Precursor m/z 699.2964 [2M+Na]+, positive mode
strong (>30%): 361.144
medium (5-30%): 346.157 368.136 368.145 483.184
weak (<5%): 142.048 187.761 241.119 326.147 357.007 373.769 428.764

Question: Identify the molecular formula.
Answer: C19H19FN4O
Question: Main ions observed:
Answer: 361.144 C19H19FN4NaO+
Question: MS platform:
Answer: Bruker timsTOF Pro 2
Question: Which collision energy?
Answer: 20/40/60 eV combined
Question: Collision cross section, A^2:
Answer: 255.1
